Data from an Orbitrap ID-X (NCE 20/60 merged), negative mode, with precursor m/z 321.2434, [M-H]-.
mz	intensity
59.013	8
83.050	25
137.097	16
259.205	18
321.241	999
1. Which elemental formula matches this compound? C20H34O3
2. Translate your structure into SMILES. C=C1CCC2C(C)(C)CC(O)CC2(C)C1CCC(C)CC(=O)O
